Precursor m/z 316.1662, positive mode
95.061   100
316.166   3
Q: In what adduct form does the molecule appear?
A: [M+H]+
Q: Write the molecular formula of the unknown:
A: C17H21N3O3
Q: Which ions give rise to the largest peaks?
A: 95.061 C5H7N2+
Q: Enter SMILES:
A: O=C(COCc1ccnn1C)N1CCC(C)c2cccc(O)c21
Q: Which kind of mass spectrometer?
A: Bruker timsTOF Pro 2
Q: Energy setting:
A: 20 eV
Q: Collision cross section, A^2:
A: 177.3
